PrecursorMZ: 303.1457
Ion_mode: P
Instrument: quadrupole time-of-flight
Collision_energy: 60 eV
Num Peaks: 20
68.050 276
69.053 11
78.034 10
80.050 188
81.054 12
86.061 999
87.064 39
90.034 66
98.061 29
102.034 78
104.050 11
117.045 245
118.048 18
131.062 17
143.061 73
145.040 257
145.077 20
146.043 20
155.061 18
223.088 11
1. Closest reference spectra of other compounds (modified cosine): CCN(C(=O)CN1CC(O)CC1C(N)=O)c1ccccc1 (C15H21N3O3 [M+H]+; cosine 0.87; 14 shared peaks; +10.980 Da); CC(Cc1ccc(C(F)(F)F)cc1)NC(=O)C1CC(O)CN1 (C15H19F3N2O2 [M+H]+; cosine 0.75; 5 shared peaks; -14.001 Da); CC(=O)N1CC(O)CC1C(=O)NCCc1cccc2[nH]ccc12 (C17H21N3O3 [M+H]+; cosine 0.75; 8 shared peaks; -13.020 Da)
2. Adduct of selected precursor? [M+H]+
3. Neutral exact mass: 302.1379
4. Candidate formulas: C15H18N4O3 (+1.8 ppm), C12H19FN4O4 (-2.0 ppm), C11H22F3N2O2P (+4.4 ppm), C15H21ClF2N2 (+7.6 ppm), C13H17F3N4O (+9.9 ppm); 33 CHNOPSFCl formulas within 10 ppm
5. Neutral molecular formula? C15H18N4O3
6. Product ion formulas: 145.040 C8H5N2O+, 143.061 C9H7N2+, 117.045 C7H5N2+, 102.034 C7H4N+, 90.034 C6H4N+, 86.061 C4H8NO+, 80.050 C5H6N+, 68.050 C4H6N+
7. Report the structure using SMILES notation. N#Cc1ccccc1NC(=O)CCN1CC(O)CC1C(N)=O
